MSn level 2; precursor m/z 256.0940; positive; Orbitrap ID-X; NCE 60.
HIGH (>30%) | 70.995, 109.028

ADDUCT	[M+Na]+
FORMULA	C13H15NO3
SMILES	CN1CCC(Cc2ccccc2)(C(=O)O)C1=O
